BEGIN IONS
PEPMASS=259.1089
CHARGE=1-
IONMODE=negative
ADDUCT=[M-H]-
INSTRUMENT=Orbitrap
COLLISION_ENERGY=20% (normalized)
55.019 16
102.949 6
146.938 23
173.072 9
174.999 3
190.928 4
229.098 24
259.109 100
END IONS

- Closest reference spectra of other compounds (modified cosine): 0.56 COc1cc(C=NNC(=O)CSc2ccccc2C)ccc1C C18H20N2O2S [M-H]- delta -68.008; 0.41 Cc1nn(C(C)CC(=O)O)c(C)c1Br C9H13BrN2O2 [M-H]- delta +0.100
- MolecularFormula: C14H16N2O3
- Suggested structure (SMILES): CN1Cc2c(NC(=O)C3(C)COC3)cccc2C1=O
